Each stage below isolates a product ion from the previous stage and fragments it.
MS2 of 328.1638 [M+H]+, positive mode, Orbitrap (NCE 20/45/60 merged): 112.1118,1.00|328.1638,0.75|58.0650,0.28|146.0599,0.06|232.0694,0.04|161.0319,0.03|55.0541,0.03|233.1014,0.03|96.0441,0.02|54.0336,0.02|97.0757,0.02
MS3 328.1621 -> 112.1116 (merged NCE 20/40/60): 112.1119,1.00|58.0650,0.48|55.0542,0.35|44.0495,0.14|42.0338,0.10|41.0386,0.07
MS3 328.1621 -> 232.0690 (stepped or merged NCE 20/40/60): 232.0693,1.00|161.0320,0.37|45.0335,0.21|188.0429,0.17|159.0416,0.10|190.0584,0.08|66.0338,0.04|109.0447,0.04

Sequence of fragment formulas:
C16H21F3N3O+ -(C9H7F3N2O)-> C7H14N+
{"formula": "C16H20F3N3O", "smiles": "O=C(CN1CCCCCC1)NN=Cc1cccc(C(F)(F)F)c1"}
